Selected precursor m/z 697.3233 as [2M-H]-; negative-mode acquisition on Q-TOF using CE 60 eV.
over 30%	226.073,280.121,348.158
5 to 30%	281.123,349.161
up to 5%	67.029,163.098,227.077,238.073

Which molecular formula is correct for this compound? C18H19N7O. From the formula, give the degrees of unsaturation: 13. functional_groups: benzene ring; imidazole; pyrazole; pyrimidine. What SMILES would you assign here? c1ccccc1-n1ncc2c(=O)[nH]c(NCC(C)Cn3ccnc3)nc21.
